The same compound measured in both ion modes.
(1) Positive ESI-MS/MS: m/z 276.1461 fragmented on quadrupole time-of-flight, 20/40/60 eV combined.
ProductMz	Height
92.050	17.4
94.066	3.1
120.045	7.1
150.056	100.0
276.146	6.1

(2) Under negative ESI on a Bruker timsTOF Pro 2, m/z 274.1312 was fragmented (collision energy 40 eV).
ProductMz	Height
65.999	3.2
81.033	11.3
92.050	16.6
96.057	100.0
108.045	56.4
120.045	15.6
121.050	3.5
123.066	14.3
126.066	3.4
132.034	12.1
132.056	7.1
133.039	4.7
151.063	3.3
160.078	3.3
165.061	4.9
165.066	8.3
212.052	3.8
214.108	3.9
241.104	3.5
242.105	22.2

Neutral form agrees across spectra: 275.1388 from 276.1461 as [M+H]+, 275.1385 from 274.1312 as [M-H]-.
Q: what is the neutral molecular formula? C13H17N5O2. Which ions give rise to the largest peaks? from the [M+H]+ precursor, 150.056 C8H8NO2+, 120.045 C7H6NO+, 94.066 C6H8N+, 92.050 C6H6N+. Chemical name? N-[(5-ethyl-1H-1,2,4-triazol-3-yl)methyl]-2-methoxy-6-methylpyridine-3-carboxamide. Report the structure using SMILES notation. CCc1nc(CNC(=O)c2ccc(C)nc2OC)n[nH]1.
